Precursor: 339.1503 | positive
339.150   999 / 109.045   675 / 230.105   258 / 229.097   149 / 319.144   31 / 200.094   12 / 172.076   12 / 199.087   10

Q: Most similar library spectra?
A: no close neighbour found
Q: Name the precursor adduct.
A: [M+H]+
Q: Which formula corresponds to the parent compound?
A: C20H19FN2O2
Q: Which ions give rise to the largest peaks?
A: 230.105 C13H14N2O2+, 229.097 C13H13N2O2+, 109.045 C7H6F+
Q: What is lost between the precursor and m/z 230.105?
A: C7H6F
Q: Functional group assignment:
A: benzene ring; pyridine; morpholine; aryl fluoride
Q: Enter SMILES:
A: Fc1ccc(COc2cccc3ccc(N4CCOCC4)nc23)cc1
Q: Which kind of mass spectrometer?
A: Orbitrap ID-X
Q: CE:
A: 20% (normalized)
